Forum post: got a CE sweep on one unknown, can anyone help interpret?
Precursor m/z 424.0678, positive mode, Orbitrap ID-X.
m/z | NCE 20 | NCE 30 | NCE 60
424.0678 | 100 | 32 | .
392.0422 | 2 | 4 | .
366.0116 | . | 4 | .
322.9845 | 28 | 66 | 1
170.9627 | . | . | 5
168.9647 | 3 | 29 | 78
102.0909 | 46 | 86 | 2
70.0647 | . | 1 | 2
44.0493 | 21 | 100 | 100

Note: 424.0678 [C18H23BrN3O2S+] is the top peak at low CE, replaced by 44.0493 [C2H6N+] once the energy is high.
Adduct: [M+H]+
What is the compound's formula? C18H22BrN3O2S
In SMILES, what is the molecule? C(COC)CN1CCc2[nH]c(SCc3cccc(Br)c3)nc(=O)c2C1
